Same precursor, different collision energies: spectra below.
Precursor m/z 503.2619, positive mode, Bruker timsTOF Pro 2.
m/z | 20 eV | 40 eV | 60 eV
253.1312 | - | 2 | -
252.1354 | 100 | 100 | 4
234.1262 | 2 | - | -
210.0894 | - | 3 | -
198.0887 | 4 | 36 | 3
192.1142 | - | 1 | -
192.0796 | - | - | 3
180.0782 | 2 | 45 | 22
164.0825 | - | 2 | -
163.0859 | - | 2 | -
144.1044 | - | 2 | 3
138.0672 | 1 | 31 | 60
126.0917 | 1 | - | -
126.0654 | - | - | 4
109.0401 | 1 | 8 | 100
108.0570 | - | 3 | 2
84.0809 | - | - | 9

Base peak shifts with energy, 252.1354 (C12H18N3O3+) first, then 109.0401 (C5H5N2O+) at the top of the ramp.
1. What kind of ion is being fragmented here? [2M+H]+
2. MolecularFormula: C12H17N3O3
3. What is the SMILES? Cc1cc(C(=O)N(CCC(=O)O)CC2CC2)n[nH]1
4. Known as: 3-[N-(cyclopropylmethyl)-1-(5-methyl-1H-pyrazol-3-yl)formamido]propanoic acid
